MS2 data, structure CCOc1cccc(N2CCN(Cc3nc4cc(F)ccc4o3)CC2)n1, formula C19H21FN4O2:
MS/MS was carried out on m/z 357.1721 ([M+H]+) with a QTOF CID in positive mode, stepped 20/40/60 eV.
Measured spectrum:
111.056|9
137.071|78
139.087|9
163.087|52
165.103|44
191.116|26
220.145|89
357.172|100
CCS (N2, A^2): 188.7
